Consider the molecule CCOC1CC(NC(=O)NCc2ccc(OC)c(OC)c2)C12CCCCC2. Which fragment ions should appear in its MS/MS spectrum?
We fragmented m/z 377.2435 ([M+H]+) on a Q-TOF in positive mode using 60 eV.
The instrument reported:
151.0758 Th, 100 / 107.0498 Th, 47 / 108.0571 Th, 16 / 79.0550 Th, 15 / 135.0447 Th, 14 / 91.0551 Th, 12 / 77.0394 Th, 11 / 93.0706 Th, 11 / 95.0863 Th, 7 / 136.0522 Th, 7 / 90.0473 Th, 6 / 106.0418 Th, 6 / 105.0344 Th, 5 / 121.1019 Th, 4 / 118.0421 Th, 3 / 67.0550 Th, 3 / 89.0393 Th, 2
CCS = 189.9
